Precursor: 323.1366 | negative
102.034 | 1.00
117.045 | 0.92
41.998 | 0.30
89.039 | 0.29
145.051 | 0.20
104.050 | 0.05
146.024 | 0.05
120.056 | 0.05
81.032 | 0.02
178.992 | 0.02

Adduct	[M-H]-
Neutral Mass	324.1447
Candidate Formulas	C16H30Cl2S (-2.0 ppm), C15H16N8O (-2.6 ppm), C9H21ClN8O3 (+4.2 ppm), C16H27Cl2FO (+4.9 ppm); 20 CHNOPSFCl formulas within 5 ppm
Formula	C15H16N8O
Smiles	O=C(Cn1nnc(-c2ccccc2)n1)NC1CCc2ncnn2C1
Name	2-(5-phenyl-2H-1,2,3,4-tetrazol-2-yl)-N-{5H,6H,7H,8H-[1,2,4]triazolo[1,5-a]pyridin-6-yl}acetamide
Instrument	Orbitrap ID-X
Collision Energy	NCE 60
